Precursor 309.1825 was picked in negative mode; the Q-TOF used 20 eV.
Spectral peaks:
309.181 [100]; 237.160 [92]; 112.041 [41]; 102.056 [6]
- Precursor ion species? [M-H]-
- neutral_monoisotopic_mass: 310.1893
- Precursor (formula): C16H25N2O4-
- Major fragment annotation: 237.160 C13H21N2O2-; 112.041 C5H6NO2-; 102.056 C4H8NO2-
- Any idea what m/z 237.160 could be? C13H21N2O2-
- To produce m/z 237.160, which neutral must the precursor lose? C3H4O2
- Which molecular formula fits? C16H26N2O4
- Hydrogen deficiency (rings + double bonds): 5
- Please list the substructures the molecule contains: carboxylic acid; amide; lactam
- Which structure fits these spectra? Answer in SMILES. N1(C2CCC(C)CC2)CC(C(=O)N(C)CCC(=O)O)CC1=O
